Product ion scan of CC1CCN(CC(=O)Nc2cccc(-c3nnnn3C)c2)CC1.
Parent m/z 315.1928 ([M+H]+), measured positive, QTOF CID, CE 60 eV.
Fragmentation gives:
strong (>30%): 112.113 70.066
medium (5-30%): 133.077 69.070
weak (<5%): 118.054 110.098 97.090 92.050
CCS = 181.3
